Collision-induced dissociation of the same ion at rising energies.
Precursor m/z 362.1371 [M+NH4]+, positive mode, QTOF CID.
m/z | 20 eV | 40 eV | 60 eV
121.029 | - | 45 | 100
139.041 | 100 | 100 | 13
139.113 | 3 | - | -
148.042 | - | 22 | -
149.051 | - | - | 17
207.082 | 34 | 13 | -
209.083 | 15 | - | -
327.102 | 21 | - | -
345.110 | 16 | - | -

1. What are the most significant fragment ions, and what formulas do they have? 345.110 C14H21N2O6S+, 327.102 C14H19N2O5S+, 149.051 C5H11NO2S+, 148.042 C5H10NO2S+, 121.029 C7H5O2+
2. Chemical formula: C14H20N2O6S
3. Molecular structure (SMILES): Cc1oc(CN(C)C(=O)C2CCCN2S(C)(=O)=O)cc1C(=O)O
4. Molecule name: 5-{[1-(1-methanesulfonylpyrrolidin-2-yl)-N-methylformamido]methyl}-2-methylfuran-3-carboxylic acid
